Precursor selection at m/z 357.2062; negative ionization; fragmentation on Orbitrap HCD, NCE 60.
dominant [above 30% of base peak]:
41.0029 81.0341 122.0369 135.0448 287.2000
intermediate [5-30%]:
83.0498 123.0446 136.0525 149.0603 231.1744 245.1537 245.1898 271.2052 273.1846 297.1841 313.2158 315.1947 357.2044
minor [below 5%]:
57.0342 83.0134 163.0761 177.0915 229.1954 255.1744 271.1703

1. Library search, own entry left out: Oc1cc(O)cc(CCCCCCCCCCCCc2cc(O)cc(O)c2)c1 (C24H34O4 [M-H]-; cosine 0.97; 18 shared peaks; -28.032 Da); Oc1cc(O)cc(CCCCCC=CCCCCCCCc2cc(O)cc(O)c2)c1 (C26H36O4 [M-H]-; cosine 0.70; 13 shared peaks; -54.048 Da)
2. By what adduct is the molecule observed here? [M-H]-
3. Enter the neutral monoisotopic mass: 358.2144
4. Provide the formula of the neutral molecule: C22H30O4
5. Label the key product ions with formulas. 135.0448 C8H7O2-, 122.0369 C7H6O2-, 81.0341 C5H5O-
6. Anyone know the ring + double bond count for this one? 8
7. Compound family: Phenols / Benzenediols
8. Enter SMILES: Oc1cc(O)cc(CCCCCCCCCCc2cc(O)cc(O)c2)c1
